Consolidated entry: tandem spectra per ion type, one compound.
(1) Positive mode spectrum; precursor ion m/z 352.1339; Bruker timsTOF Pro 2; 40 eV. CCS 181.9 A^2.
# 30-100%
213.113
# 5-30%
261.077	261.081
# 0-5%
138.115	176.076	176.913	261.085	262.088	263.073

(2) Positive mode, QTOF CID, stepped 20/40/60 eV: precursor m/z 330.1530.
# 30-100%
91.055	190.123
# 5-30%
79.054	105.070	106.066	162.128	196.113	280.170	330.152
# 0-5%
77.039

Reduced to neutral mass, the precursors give 329.1447 from 352.1339 as [M+Na]+, 329.1457 from 330.1530 as [M+H]+.
Q: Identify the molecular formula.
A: C19H23NO2S
Q: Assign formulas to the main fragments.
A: from the [M+Na]+ precursor, 213.113 C12H16NNaO+
Q: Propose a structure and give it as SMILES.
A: CCC(C)C(=O)Nc1cccc(CS(=O)Cc2ccccc2)c1
